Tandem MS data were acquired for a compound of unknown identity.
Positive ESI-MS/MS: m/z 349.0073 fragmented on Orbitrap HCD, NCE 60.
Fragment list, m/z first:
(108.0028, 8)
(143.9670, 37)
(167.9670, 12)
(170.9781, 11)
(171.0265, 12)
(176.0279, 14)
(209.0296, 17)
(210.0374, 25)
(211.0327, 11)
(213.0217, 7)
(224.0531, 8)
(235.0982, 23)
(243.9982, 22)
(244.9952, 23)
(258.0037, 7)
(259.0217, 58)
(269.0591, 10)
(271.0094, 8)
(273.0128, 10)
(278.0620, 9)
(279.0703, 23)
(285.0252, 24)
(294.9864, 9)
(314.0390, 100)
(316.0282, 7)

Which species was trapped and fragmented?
[M+H]+
What's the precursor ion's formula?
C15H11Cl2N4S+
Interpreted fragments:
314.0390 C15H11ClN4S+; 279.0703 C15H11N4S+; 143.9670 C5H3ClNS+
Propose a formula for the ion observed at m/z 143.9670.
C5H3ClNS+
Elemental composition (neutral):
C15H10Cl2N4S
rdbe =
12
Which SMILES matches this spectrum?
Cc1nnc2n1-c1sc(Cl)cc1C(c1ccccc1Cl)=NC2
